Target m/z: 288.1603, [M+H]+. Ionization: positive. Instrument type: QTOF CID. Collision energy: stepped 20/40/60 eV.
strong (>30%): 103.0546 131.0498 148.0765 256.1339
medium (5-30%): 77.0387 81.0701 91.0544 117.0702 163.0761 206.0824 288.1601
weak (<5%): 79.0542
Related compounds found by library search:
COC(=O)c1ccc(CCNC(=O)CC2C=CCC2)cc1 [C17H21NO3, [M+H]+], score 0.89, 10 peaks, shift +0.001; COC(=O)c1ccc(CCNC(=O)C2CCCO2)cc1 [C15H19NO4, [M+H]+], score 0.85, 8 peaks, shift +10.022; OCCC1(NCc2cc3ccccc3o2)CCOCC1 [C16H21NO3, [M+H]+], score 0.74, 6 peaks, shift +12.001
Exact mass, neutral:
287.1521
Best-fit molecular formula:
C17H21NO3
What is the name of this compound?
methyl 4-{2-[(cyclohex-3-en-1-yl)formamido]ethyl}benzoate
Give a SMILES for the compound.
COC(=O)c1ccc(CCNC(=O)C2CC=CCC2)cc1
